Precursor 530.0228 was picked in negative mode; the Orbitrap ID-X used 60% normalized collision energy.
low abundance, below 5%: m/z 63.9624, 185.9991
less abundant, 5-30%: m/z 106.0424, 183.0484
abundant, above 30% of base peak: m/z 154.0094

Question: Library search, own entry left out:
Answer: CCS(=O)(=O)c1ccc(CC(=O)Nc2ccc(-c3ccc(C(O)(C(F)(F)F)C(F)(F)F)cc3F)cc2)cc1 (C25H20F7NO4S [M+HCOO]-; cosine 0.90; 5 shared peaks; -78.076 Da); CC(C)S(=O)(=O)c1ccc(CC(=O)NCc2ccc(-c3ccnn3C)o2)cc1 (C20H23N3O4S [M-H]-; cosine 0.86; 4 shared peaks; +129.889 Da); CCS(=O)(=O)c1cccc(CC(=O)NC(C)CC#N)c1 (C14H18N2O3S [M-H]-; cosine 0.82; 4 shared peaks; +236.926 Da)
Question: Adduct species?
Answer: [M-H]-
Question: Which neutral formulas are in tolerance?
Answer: C24H14Cl2F3N5S (+0.3 ppm), C14H24Cl2FN3O9S2 (-2.7 ppm), C23H18Cl2F3NO4S (+2.8 ppm); 315 CHNOPSFCl formulas within 5 ppm
Question: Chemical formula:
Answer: C23H18Cl2F3NO4S
Question: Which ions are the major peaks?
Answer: 183.0484 C9H11O2S-
Question: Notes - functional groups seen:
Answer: amide, sulfone, benzene ring, trifluoromethyl, aryl chloride
Question: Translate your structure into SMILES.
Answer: c1(Cl)cc(NC(=O)Cc2ccc(S(=O)(=O)CC)cc2)cc(Cl)c1-c1ccccc1OC(F)(F)F
